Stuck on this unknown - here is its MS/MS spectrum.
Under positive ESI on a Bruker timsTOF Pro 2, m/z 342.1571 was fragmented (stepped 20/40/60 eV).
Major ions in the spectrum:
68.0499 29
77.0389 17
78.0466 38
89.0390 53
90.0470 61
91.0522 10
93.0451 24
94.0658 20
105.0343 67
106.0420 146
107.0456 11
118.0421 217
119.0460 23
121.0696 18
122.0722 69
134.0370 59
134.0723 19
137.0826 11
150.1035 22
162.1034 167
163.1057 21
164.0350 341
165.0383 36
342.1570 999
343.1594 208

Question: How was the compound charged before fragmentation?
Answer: [M+H]+
Question: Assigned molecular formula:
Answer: C17H19N5O3
Question: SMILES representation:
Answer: Cc1cc([N+](=O)[O-])ccc1C(=O)NCc1nnc(C2CC2)n1C1CC1
